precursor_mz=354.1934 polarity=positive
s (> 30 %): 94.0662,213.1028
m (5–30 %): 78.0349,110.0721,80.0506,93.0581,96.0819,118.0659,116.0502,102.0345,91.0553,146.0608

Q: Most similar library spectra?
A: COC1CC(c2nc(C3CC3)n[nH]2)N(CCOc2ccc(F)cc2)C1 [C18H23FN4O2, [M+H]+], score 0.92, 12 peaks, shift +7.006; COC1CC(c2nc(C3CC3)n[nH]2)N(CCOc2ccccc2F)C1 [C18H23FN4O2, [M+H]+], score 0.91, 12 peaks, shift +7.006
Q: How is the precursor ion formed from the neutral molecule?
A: [M+H]+
Q: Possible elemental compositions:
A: C18H28ClN3O2 (-2.5 ppm), C19H23N5O2 (+2.7 ppm), C15H28FNO7 (+3.2 ppm), C17H33Cl2NO2 (-7.7 ppm); 33 CHNOPSFCl formulas within 10 ppm
Q: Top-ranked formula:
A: C19H23N5O2
Q: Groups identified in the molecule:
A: methoxy; tertiary amine; nitrile; benzene ring; pyrrolidine
Q: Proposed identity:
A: 3-{2-[(2S,4R)-2-(3-cyclopropyl-1H-1,2,4-triazol-5-yl)-4-methoxypyrrolidin-1-yl]ethoxy}benzonitrile
Q: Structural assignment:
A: COC1CC(c2nc(C3CC3)n[nH]2)N(CCOc2cccc(C#N)c2)C1
Q: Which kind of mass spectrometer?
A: Bruker timsTOF Pro 2
Q: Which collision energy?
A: 60 eV
Q: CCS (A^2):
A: 183.9
